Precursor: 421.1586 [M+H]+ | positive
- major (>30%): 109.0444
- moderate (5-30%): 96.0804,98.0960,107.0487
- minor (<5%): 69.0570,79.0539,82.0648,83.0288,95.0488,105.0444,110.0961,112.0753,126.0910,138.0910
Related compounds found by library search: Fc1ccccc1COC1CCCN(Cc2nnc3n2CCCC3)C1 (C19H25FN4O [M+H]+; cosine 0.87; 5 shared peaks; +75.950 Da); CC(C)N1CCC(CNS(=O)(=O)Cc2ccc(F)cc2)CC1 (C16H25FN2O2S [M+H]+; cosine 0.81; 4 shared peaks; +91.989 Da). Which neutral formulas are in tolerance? C17H29F4O3PS (+0.5 ppm), C14H33N2O6PS2 (-1.1 ppm), C21H25FN2O4S (-1.4 ppm), C14H25FN8O2S2 (-3.0 ppm), C18H25N6O2PS (+3.8 ppm); 94 CHNOPSFCl formulas within 5 ppm. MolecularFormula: C21H25FN2O4S. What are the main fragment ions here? 109.0444 C7H6F+; 98.0960 C6H12N+; 96.0804 C6H10N+. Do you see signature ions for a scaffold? 109.0444 = fluorobenzyl. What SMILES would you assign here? c1(OCC(=O)N2CCC(CNS(=O)(=O)Cc3cccc(F)c3)CC2)ccccc1. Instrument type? Orbitrap ID-X. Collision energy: NCE 60.
